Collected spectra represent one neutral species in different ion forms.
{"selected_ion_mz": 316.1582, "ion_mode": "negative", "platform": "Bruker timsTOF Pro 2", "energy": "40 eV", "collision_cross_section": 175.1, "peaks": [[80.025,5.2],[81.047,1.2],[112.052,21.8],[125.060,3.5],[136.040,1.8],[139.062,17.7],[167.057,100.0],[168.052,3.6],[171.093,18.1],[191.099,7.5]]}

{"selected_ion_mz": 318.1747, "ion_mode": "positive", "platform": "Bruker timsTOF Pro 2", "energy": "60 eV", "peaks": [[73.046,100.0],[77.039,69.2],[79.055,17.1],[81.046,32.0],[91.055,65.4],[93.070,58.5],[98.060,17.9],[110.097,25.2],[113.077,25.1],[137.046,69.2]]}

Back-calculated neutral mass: 317.1655 from 316.1582 as [M-H]-; 317.1674 from 318.1747 as [M+H]+.
- Neutral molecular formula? C13H21F2N5O2
- Main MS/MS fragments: from the [M-H]- precursor, 168.052 C5H6N5O2-, 167.057 C6H7N4O2-, 139.062 C5H7N4O-, 112.052 C4H6N3O-, 80.025 C3H2N3-
- What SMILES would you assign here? COCc1nnc(CNC(=O)N2CC(C)C(F)(F)C(C)C2)[nH]1
